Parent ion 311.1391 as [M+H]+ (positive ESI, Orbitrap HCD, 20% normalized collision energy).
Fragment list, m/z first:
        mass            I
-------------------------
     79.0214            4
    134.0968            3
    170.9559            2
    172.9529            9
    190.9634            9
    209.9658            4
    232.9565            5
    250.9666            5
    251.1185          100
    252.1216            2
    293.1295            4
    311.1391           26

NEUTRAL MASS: 310.1317
FORMULA: C18H18N2O3
FRAGMENTS: 293.1295 C18H17N2O2+; 251.1185 C16H15N2O+; 134.0968 C9H12N+
